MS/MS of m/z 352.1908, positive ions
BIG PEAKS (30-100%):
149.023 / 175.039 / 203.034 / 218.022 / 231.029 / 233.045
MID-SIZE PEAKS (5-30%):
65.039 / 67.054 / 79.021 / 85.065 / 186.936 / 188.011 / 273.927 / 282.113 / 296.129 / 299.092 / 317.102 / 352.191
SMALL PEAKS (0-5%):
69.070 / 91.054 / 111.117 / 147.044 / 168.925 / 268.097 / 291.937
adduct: [M+H]+
neutral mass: 351.1834
formula: C22H25NO3
precursor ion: C22H26NO3+
fragments: 296.129 C18H18NO3+, 282.113 C17H16NO3+, 268.097 C16H14NO3+, 149.023 C8H5O3+, 111.117 C8H15+, 91.054 C7H7+, 69.070 C5H9+, 67.054 C5H7+
rdbe: 11
name: Tamibarotene
smiles: CC1(C)CCC(C)(C)c2cc(NC(=O)c3ccc(C(=O)O)cc3)ccc21
instrument: Orbitrap ID-X
collision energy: merged NCE 20/30/60
